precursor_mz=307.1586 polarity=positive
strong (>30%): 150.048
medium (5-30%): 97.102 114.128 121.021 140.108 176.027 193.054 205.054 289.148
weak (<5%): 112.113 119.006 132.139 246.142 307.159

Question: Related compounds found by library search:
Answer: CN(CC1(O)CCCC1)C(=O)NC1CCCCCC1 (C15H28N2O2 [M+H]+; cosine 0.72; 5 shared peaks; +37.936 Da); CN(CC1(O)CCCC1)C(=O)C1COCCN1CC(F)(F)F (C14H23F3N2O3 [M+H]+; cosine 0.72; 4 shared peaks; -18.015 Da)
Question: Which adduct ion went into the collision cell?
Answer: [M+H]+
Question: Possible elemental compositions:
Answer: C14H24ClFN2O2 (+0.9 ppm), C12H20F2N4O3 (+3.2 ppm), C17H23ClN2O (+4.7 ppm), C15H19FN4O2 (+6.9 ppm); 26 CHNOPSFCl formulas within 10 ppm
Question: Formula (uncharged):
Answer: C12H20F2N4O3
Question: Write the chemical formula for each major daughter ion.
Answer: 289.148 C12H19F2N4O2+; 205.054 C6H7F2N4O2+; 150.048 C4H6F2N3O+; 121.021 C3H3F2N2O+; 114.128 C7H16N+
Question: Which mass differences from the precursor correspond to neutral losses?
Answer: H2O (water) to 289.148
Question: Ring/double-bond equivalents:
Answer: 4
Question: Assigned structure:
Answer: FC(F)c1noc(CNC(=O)NCC(O)C(CC)CC)n1
Question: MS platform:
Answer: Bruker timsTOF Pro 2
Question: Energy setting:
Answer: stepped 20/40/60 eV
